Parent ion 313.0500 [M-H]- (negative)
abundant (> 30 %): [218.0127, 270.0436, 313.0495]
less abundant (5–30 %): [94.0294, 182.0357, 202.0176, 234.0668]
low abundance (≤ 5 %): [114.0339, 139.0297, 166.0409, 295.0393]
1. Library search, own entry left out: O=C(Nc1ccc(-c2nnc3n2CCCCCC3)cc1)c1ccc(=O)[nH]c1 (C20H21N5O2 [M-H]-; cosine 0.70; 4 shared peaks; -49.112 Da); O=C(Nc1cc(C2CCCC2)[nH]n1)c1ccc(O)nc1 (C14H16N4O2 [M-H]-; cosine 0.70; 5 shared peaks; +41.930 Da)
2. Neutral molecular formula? C15H11ClN4O2
3. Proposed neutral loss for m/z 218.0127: C5H5NO
4. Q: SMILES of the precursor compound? O=C(Nc1cc(-c2cccc(Cl)c2)n[nH]1)c1cc(O)ccn1
5. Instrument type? Bruker timsTOF Pro 2
6. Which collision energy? 20/40/60 eV combined
7. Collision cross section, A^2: 283.9
